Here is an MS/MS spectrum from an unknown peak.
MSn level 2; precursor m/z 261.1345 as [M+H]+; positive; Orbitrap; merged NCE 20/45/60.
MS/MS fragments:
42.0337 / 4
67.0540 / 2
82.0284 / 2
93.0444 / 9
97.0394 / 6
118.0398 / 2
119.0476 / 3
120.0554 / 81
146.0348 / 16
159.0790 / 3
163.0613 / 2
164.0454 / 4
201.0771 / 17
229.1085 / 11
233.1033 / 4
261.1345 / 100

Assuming [M+H]+, what neutral mass results? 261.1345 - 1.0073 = 260.1272 Da.
Entry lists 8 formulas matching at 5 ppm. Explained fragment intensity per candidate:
C13H16N4O2 -0.4 ppm, 100%
C13H24OS2 +1.4 ppm, 22%
C8H17ClN8 +2.9 ppm, 19%
C8H16F4N4O +4.6 ppm, 15%
The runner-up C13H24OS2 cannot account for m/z 120.0554, which C13H16N4O2 explains as C6H6N3+.
Selected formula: C13H16N4O2 (error -0.4 ppm, RDBE 8).
Main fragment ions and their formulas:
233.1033 C11H13N4O2+, loss of ethylene (C2H4)
229.1085 C12H13N4O+, loss of methanol (CH4O)
201.0771 C10H9N4O+, loss of C3H8O
146.0348 C7H4N3O+, loss of C6H13NO
120.0554 C6H6N3+, loss of C7H11NO2
119.0476 C6H5N3+, loss of C7H12NO2
42.0337 C2H4N+, loss of C11H13N3O2
Annotation: COC1(CNC(=O)c2cnc3cccnn23)CCC1, C13H16N4O2
